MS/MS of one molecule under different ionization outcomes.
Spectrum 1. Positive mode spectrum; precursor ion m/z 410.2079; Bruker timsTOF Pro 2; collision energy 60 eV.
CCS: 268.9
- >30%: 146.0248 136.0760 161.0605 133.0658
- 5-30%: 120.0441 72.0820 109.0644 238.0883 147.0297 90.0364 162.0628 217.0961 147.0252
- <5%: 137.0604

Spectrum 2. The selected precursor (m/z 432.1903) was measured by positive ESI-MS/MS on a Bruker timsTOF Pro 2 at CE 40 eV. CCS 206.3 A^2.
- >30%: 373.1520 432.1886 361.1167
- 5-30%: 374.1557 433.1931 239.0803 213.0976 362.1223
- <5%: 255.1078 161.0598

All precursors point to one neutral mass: 409.2006 from 410.2079 as [M+H]+; 409.2011 from 432.1903 as [M+Na]+.
formula	C23H27N3O4
fragments	from the [M+Na]+ precursor, 373.1520 C21H22N2NaO3+; 361.1167 C19H18N2NaO4+; 239.0803 C12H12N2NaO2+
smiles	COc1ccc(C(CC(=O)Nc2ccccc2C(=O)N2CCCC2)NC(C)=O)cc1
name	3-acetamido-3-(4-methoxyphenyl)-N-[2-(pyrrolidine-1-carbonyl)phenyl]propanamide
